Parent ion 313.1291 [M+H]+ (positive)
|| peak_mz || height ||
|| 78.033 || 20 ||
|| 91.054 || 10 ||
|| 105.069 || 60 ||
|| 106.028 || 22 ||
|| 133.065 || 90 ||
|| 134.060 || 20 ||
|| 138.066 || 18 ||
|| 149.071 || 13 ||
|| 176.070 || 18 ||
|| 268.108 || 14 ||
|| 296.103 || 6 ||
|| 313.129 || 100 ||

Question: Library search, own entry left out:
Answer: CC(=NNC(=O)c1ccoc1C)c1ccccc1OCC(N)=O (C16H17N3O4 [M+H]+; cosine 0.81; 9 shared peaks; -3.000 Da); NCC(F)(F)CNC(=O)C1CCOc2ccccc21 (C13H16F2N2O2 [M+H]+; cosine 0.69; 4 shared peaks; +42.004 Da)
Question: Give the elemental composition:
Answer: C16H16N4O3
Question: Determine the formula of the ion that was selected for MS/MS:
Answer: C16H17N4O3+
Question: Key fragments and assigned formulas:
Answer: 176.070 C10H10NO2+, 134.060 C8H8NO+, 133.065 C9H9O+, 106.028 C6H4NO+, 78.033 C5H4N+
Question: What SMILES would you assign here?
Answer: CC(=NNC(=O)c1cccnc1)c1ccccc1OCC(N)=O
Question: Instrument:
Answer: Orbitrap ID-X
Question: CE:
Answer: NCE 15/20/60 merged
